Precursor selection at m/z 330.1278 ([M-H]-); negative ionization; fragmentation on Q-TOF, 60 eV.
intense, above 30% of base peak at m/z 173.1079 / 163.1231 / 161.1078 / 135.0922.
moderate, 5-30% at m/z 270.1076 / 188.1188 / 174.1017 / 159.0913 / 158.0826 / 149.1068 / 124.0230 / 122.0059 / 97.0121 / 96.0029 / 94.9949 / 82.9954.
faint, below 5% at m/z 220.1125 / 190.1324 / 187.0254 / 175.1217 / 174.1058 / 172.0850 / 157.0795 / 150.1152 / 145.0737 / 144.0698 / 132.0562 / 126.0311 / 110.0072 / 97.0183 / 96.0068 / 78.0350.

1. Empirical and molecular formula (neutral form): C17H21N3O2S
2. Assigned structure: CC(C)(C)c1ncc2c(n1)CCN(Cc1csc(C(=O)O)c1)C2
